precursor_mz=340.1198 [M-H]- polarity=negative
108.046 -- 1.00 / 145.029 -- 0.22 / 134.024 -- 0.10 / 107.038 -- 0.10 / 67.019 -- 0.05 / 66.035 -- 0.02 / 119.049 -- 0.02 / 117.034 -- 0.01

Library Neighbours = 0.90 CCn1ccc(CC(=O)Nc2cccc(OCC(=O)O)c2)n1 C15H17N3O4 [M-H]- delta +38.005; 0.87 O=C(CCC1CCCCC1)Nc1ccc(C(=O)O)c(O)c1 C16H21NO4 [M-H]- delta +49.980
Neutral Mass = 341.1263
Formula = C19H19NO5
Fragments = 145.029 C9H5O2-, 134.024 C7H4NO2-, 108.046 C6H6NO-
Smiles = O=C(O)COc1cccc(NC(=O)Cc2ccc3c(c2)CCCO3)c1
Instrument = Bruker timsTOF Pro 2
Collision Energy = 60 eV
Ccs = 178.0
